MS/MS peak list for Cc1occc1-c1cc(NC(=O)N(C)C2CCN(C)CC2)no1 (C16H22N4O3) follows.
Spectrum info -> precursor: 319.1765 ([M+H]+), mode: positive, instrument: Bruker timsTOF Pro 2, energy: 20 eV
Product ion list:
major (> 30 %): 98.0966,129.1391
moderate (5–30 %): 191.0459
minor (≤ 5 %): 155.1186,319.1764
Ion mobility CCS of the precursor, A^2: 180.5
